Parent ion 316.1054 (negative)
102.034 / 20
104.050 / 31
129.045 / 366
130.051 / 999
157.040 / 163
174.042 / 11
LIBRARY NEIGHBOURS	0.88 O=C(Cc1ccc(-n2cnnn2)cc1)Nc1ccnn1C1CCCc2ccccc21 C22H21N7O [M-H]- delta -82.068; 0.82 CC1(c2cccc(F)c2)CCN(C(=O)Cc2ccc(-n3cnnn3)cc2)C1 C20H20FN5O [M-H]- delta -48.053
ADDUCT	[M-H]-
FORMULA	C14H15N5O4
SMILES	O=C(O)C1COCCN1C(=O)Cc1ccc(-n2cnnn2)cc1
INSTRUMENT	Bruker timsTOF Pro 2
COLLISION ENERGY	40 eV
CCS	185.9
